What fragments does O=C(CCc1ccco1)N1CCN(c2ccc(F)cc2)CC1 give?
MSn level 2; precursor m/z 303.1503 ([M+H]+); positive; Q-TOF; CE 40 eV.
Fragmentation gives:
81.0337,80 / 95.0490,4 / 124.0558,3 / 136.0562,11 / 138.0720,100 / 150.0722,3
164.0875,7 / 179.0986,12 / 181.1144,86
